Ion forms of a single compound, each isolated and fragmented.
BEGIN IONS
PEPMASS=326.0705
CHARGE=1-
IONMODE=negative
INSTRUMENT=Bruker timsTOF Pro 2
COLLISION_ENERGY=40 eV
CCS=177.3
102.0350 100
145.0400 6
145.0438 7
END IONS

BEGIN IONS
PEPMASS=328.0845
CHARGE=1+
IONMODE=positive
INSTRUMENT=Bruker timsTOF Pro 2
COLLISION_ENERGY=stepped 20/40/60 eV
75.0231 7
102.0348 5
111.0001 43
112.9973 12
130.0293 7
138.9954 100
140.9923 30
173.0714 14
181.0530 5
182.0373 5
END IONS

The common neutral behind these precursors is 327.0778 from 326.0705 as [M-H]-, 327.0772 from 328.0845 as [M+H]+.
{"formula": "C17H14ClN3O2", "fragments": "from the [M-H]- precursor, 145.0400 C8H5N2O-; 102.0350 C7H4N-", "name": "N-{2-[(2-chlorophenyl)formamido]ethyl}-3-cyanobenzamide", "smiles": "N#Cc1cccc(C(=O)NCCNC(=O)c2ccccc2Cl)c1"}
